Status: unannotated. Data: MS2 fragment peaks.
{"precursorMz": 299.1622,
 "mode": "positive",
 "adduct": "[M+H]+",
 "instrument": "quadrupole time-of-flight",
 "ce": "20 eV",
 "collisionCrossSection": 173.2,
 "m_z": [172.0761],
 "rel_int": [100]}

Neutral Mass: 298.1542
Precursor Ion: C15H19N6O+
Fragments: 172.0761 C11H10NO+
Formula: C15H18N6O
Rdbe: 10
Groups: amide; benzene ring; indole
Smiles: CCn1cc(C(=O)Nc2nc(N(C)C)n[nH]2)c2ccccc21
